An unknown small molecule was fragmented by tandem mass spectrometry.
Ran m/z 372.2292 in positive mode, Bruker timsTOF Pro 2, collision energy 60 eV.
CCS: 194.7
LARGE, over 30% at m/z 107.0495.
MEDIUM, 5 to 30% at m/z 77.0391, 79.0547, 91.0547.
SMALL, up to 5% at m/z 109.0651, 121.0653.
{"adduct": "[M+H]+", "precursor_ion": "C21H30N3O3+", "diagnostic_ions": "91.0547 = benzyl/tropylium, 77.0391 = phenyl", "formula": "C21H29N3O3", "groups": "methoxy, tertiary amine, benzene ring, piperidine", "smiles": "COC1(c2nc(C3CC3)no2)CCN(Cc2ccccc2OC(C)C)CC1"}
